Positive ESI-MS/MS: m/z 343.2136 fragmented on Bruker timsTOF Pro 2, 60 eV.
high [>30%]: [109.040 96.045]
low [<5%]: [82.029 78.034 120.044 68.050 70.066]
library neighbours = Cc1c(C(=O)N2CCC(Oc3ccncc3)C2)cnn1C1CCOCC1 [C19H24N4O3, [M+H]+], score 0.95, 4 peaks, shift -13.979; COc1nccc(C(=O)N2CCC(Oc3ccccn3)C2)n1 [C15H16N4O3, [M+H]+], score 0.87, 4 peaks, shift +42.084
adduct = [M+H]+
neutral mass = 342.2056
candidate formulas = C12H26N10S (+0.2 ppm), C19H26N4O2 (+2.2 ppm), C19H34OS2 (+3.6 ppm), C16H32F2O3S (+6.7 ppm), C12H31FN6S2 (+8.1 ppm); 33 CHNOPSFCl formulas within 10 ppm
formula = C19H26N4O2
rdbe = 9
smiles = CCC(CC)n1ncc(C(=O)N2CCC(Oc3cccnc3)C2)c1C
name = 3-({1-[5-methyl-1-(pentan-3-yl)-1H-pyrazole-4-carbonyl]pyrrolidin-3-yl}oxy)pyridine
